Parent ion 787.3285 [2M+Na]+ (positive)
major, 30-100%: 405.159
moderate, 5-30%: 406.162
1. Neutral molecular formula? C22H23FN2O3
2. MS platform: Bruker timsTOF Pro 2
3. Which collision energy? 40 eV
4. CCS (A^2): 267.1
